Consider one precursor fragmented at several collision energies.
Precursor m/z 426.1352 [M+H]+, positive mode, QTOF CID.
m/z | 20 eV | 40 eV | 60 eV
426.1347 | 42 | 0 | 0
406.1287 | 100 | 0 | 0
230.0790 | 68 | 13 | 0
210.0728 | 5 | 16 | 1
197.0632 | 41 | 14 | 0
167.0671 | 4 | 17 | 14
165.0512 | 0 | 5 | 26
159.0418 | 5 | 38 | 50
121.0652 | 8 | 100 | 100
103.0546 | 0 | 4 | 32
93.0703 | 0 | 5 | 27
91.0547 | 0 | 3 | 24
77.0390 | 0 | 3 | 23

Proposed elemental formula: C21H22F3NO3S
Which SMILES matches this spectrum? CCS(=O)(=O)c1ccc(C(C)NC(=O)C2(c3ccc(C(F)(F)F)cc3)CC2)cc1
